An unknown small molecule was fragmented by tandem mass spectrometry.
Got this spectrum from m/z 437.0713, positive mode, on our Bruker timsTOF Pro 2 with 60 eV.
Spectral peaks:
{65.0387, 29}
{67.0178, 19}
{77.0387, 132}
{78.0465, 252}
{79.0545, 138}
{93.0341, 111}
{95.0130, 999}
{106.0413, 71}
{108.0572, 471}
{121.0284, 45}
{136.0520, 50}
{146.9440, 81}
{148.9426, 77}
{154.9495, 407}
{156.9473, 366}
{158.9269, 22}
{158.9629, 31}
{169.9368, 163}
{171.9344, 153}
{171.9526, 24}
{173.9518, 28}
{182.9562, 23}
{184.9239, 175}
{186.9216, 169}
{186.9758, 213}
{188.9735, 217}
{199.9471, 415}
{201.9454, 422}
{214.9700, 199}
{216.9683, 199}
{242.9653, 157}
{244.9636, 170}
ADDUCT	[M+H]+
FORMULA	C19H21BrN2O5
SMILES	COc1cc(C(=O)NC2CCN(C(=O)c3ccoc3)CC2)cc(OC)c1Br
